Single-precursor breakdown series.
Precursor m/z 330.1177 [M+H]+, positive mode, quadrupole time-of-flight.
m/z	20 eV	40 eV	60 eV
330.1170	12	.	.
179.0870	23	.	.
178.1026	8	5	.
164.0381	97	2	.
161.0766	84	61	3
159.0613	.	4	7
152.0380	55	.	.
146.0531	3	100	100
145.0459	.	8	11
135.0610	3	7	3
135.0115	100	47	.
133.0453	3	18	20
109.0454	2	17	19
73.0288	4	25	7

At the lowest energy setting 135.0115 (C4H7O3S+) is the base peak; at the highest, 146.0531 (C10H7F+) is.
Peak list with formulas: 179.0870 C11H12FO+, 164.0381 C5H10NO3S+, 161.0766 C11H10F+, 152.0380 C4H10NO3S+, 146.0531 C10H7F+, 145.0459 C10H6F+, 135.0115 C4H7O3S+, 133.0453 C9H6F+. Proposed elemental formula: C15H20FNO4S. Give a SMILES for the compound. C(CC(=O)NCC1CCOC1c1ccc(F)cc1)S(C)(=O)=O.
